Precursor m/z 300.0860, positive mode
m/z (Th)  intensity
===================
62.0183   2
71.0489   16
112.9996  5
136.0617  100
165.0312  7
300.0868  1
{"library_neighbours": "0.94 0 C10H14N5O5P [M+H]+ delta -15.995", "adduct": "[M+H]+", "candidate_formulas": "C10H14N5O4P (+1.3 ppm), C8H14F5NO5 (-1.6 ppm), C16H13NO5 (-2.2 ppm), C7H15F2N7S2 (-3.7 ppm), C9H18FN3O3S2 (+4.6 ppm); 20 CHNOPSFCl formulas within 5 ppm", "formula": "C10H14N5O4P", "fragments": "165.0312 C5H10O4P+, 136.0617 C5H6N5+, 112.9996 CH6O4P+, 71.0489 C4H7O+", "name": "Besifovir", "smiles": "Nc1ncc2ncn(CC3(OCP(=O)(O)O)CC3)c2n1", "instrument": "Orbitrap ID-X", "collision_energy": "30% (normalized)"}
